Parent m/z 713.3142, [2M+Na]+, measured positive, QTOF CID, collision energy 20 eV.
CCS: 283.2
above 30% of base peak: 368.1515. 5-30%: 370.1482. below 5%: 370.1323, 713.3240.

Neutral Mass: 345.1623
Formula: C17H23N5OS
Fragments: 368.1515 C17H23N5NaOS+
